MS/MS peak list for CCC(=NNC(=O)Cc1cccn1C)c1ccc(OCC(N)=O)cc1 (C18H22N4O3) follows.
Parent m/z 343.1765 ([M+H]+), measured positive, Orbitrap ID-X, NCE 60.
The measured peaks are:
82.0647:50
94.0647:100
96.0804:43
98.0960:17
109.0757:57
120.0439:40
121.0644:25
122.0596:40
137.0706:23
147.0674:24
148.0752:64
205.0969:21
